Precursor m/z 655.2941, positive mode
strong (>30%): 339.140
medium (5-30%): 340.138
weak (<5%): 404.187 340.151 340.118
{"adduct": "[2M+Na]+", "formula": "C14H19F3N4O", "fragments": "339.140 C14H19F3N4NaO+", "rdbe": "6", "instrument": "Bruker timsTOF Pro 2", "collision_energy": "20 eV", "ccs": "232.9"}
